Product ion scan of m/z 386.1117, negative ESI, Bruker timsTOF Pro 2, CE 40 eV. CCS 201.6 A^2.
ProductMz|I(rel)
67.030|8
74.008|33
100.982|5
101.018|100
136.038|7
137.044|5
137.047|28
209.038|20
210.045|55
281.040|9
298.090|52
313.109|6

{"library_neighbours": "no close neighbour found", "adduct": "[M-H]-", "formula": "C18H21N5OS2", "smiles": "Cc1cccc(Cc2sc(NC(=O)N(C)Cc3nnc(C)s3)nc2C)c1"}
